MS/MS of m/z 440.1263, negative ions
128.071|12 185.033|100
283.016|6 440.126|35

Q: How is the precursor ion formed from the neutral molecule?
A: [M-H]-
Q: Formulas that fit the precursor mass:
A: C20H22F3N3O3S (+0.4 ppm), C22H26ClF2NO2S (-1.2 ppm), C19H21F2N3O7 (-2.7 ppm), C17H24ClN7O3S (-3.2 ppm), C20H20ClN7O3 (+4.4 ppm); 122 CHNOPSFCl formulas within 5 ppm
Q: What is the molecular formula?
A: C20H22F3N3O3S
Q: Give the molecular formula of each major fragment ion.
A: 283.016 C12H6F3N2OS-, 128.071 C6H10NO2-
Q: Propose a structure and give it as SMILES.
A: CCOC(=O)C1CCN(C(=O)Cc2csc(Nc3cccc(C(F)(F)F)c3)n2)CC1
Q: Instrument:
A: Orbitrap ID-X
Q: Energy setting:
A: stepped or merged NCE 20/60
